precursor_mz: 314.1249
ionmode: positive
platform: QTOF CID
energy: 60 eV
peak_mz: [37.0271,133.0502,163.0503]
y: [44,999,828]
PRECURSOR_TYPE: [M+H]+. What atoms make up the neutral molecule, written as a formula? C15H15N5O3. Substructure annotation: amide; benzene ring; pyrazole; pyrimidine. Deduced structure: Cc1cc(NC(=O)CCn2c(=O)[nH]c(=O)c3ccccc32)[nH]n1.
